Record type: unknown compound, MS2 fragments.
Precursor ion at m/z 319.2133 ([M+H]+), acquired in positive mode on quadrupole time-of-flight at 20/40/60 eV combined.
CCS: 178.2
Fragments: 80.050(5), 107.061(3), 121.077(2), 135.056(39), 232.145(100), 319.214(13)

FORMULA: C17H26N4O2
SMILES: CNc1ccc(C(=O)N2CCCCC2CN2CCOCC2)cn1
